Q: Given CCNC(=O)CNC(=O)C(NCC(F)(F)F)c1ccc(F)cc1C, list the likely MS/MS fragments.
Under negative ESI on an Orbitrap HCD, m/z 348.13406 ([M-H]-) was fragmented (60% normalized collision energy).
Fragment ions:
41.99834 1.00 = CNO-
68.99570 0.08 = CF3-
72.04549 0.06 = C3H6NO-
73.04067 0.13 = C2H5N2O-
99.05662 0.05 = C4H7N2O-
101.07216 0.61 = C4H9N2O-
109.04615 0.14 = C7H6F-
127.05160 0.73 = C5H7N2O2-
133.04628 0.12 = C9H6F-
134.04147 0.08 = C8H5FN-
158.04172 0.05 = C10H5FN-
160.05728 0.08 = C10H7FN-
